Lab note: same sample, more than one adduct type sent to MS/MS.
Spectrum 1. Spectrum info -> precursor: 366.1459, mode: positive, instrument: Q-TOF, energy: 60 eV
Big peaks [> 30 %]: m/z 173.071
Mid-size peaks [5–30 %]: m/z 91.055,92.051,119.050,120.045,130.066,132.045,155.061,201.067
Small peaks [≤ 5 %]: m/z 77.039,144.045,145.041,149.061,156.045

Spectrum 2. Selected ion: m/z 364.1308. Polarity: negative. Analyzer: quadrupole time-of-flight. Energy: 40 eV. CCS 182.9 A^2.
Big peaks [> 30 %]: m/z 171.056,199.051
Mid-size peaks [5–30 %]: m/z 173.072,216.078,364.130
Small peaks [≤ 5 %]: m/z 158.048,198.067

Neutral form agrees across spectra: 365.1386 from 366.1459 as [M+H]+, 365.1381 from 364.1308 as [M-H]-.
{"formula": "C20H19N3O4", "fragments": "from the [M+H]+ precursor, 201.067 C11H9N2O2+; 173.071 C10H9N2O+; 155.061 C10H7N2+; 132.045 C8H6NO+; 130.066 C9H8N+", "smiles": "c1cccc2nc(CCC(=O)NCCc3ccc4c(c3)OCO4)[nH]c(=O)c12"}
